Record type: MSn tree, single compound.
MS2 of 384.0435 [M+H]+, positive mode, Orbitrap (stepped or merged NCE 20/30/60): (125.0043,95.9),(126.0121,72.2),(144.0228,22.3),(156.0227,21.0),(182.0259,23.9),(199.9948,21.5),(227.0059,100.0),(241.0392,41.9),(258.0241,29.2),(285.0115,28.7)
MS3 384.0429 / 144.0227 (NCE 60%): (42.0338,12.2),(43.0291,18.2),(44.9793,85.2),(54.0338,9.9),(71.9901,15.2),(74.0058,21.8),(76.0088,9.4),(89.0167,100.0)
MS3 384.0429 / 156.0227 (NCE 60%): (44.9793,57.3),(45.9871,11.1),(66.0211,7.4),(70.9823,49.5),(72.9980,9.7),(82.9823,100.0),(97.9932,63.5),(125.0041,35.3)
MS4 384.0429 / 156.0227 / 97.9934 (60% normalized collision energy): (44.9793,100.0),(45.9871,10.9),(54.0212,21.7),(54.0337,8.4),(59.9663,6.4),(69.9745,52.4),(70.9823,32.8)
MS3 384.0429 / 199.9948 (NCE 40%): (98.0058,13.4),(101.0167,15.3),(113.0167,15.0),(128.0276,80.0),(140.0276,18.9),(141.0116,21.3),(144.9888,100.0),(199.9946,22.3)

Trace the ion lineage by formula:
C13H14N5O5S2+, minus C9H8N2O4S gives C4H6N3OS+
C13H14N5O5S2+, minus C8H8N2O4S gives C5H6N3OS+, minus C2H4NO gives C3H2N2S+
What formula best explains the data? C13H13N5O5S2. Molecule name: ceftizoxime. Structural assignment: CON=C(C(=O)NC1C(=O)N2C(C(=O)O)=CCSC12)c1csc(N)n1.
